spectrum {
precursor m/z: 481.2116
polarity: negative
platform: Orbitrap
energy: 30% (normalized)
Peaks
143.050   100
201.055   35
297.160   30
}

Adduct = [M-H]-
Candidate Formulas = C15H28F6N8O3 (0.0 ppm), C17H33Cl2FN10O (-2.3 ppm), C14H36ClFN8O5S (-2.7 ppm), C30H30N2O4 (-3.5 ppm); 117 CHNOPSFCl formulas within 5 ppm
Formula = C30H30N2O4
Smiles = O=C(COc1ccc2ccccc2c1)NC1CCCCC1NC(=O)COc1ccc2ccccc2c1
